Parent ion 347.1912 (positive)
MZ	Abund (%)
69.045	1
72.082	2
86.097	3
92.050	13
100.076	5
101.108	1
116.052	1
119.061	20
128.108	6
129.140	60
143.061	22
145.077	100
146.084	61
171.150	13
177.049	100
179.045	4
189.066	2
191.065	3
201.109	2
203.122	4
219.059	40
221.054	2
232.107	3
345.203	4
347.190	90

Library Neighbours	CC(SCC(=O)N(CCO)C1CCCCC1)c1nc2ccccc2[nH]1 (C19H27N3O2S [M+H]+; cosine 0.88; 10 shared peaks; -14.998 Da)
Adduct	[M+H]+
Formula	C18H26N4OS
Precursor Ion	C18H27N4OS+
Name	2-{[1-(1H-1,3-benzodiazol-2-yl)ethyl]sulfanyl}-1-(4-ethyl-1,4-diazepan-1-yl)ethan-1-one
Smiles	CCN1CCCN(C(=O)CSC(C)c2nc3ccccc3[nH]2)CC1
Instrument	Bruker timsTOF Pro 2
Collision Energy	stepped 20/40/60 eV
Ccs	178.7
